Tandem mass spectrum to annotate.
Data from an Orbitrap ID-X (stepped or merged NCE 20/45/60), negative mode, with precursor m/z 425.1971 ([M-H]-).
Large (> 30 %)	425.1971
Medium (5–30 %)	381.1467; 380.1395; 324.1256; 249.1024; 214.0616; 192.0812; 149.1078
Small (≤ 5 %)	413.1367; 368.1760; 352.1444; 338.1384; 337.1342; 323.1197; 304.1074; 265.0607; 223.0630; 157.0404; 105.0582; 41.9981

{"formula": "C26H26N4O2", "name": "MEK inhibitor", "smiles": "CNC(=O)c1ccc2c(C(=Nc3cccc(CN(C)C)c3)c3ccccc3)c(O)[nH]c2c1"}
